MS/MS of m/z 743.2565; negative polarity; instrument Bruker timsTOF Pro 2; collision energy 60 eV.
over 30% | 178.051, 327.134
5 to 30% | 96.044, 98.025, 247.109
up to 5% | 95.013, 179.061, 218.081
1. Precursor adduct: [2M-H]-
2. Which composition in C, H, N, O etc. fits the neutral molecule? C19H20N2O6
3. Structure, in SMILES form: COc1ccc(CN2CC(C(=O)NCc3ccc(C(=O)O)o3)CC2=O)cc1
